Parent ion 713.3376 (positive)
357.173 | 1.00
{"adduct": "[2M+H]+", "formula": "C19H21FN4O2", "precursor_ion": "C38H43F2N8O4+", "instrument": "Bruker timsTOF Pro 2", "collision_energy": "20 eV", "ccs": "243.4"}
